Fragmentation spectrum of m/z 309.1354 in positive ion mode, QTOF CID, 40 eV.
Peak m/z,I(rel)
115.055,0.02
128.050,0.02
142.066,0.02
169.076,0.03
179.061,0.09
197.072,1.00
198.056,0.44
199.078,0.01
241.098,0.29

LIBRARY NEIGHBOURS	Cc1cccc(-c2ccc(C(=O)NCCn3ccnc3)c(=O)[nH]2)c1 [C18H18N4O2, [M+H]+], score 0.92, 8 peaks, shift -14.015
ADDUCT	[M+H]+
CANDIDATE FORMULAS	C17H16N4O2 (+2.6 ppm), C14H20ClF3N2 (+4.6 ppm), C16H20O6 (+6.9 ppm), C8H19F3N4O5 (-8.5 ppm); 36 CHNOPSFCl formulas within 10 ppm
FORMULA	C17H16N4O2
SMILES	O=C(NCCn1ccnc1)c1ccc(-c2ccccc2)[nH]c1=O
NAME	N-[2-(1H-imidazol-1-yl)ethyl]-2-oxo-6-phenyl-1,2-dihydropyridine-3-carboxamide
